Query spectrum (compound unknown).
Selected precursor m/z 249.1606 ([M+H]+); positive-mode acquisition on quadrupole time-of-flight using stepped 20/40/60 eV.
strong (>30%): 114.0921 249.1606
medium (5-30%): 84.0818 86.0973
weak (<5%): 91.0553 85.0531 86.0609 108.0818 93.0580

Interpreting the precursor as [M+H]+ gives M = 249.1606 - 1.0073, i.e. 248.1533 Da.
Searched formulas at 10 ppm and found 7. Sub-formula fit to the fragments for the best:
C11H21FN2O3 -1.2 ppm, 100%
C14H20N2O2 +3.4 ppm, 100%
C7H17FN8O +9.6 ppm, 100%
Tie-break: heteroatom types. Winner C14H20N2O2 (+3.4 ppm, RDBE 6); runner-up C11H21FN2O3 needs more element kinds.
Breaking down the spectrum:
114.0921 C6H12NO+, loss of C8H9NO
86.0973 C5H12N+, loss of C9H9NO2
84.0818 C5H10N+, loss of C9H11NO2
Substructure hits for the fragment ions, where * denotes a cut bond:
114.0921 *C1CN(CC)CCO1
86.0973 *CCN(C*)CC
84.0818 *CCN(C*)CC
Record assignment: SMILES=CCN1CCOC(C(=O)Nc2cccc(C)c2)C1; formula=C14H20N2O2
